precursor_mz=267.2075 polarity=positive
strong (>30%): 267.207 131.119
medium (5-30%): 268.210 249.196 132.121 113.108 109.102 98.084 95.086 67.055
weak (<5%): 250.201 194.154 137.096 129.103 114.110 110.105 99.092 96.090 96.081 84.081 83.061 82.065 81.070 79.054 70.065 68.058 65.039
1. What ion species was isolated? [M+H]+
2. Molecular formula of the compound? C15H26N2O2
3. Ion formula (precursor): C15H27N2O2+
4. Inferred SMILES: CN1CCN(C(=O)CC2CC3CCC2C3)C(CO)C1
5. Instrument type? Bruker timsTOF Pro 2
6. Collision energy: stepped 20/40/60 eV
7. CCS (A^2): 171.3
